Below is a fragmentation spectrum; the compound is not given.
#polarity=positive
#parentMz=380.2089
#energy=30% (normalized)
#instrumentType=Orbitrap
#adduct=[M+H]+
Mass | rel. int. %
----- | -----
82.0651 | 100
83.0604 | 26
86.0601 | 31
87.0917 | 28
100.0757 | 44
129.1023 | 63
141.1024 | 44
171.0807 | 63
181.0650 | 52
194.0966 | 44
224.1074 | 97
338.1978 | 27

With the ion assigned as [M+H]+, the free molecule has mass 380.2089 - 1.0073 = 379.2016.
There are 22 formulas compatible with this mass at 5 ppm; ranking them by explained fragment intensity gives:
C21H25N5O2 +2.1 ppm, 100%
C12H27FN9O2P +1.8 ppm, 90%
C13H27ClFN9O +1.3 ppm, 74%
C13H29N7O4S +3.8 ppm, 74%
Fragment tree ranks C21H25N5O2 first (+2.1 ppm, RDBE 12).
Consistent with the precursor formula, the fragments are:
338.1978 C19H24N5O+, loss of ketene (C2H2O)
171.0807 C12H11O+, loss of C9H15N5O
141.1024 C7H13N2O+, loss of C14H13N3O
129.1023 C6H13N2O+, loss of C15H13N3O
100.0757 C5H10NO+, loss of C16H16N4O
87.0917 C4H11N2+, loss of C17H15N3O2
86.0601 C4H8NO+, loss of C17H18N4O
83.0604 C4H7N2+, loss of C17H19N3O2
82.0651 C5H8N+, loss of C16H18N4O2
Each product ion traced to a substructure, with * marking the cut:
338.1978 *N1CCN(Cc2cn(CCOc3cccc4ccccc34)nn2)CC1
171.0807 *CCOc1cccc2ccccc12
141.1024 *CN1CCN(C(C)=O)CC1
129.1023 *N1CCN(C(C)=O)CC1
Confirmed: CC(=O)N1CCN(Cc2cn(CCOc3cccc4ccccc34)nn2)CC1 (C21H25N5O2).
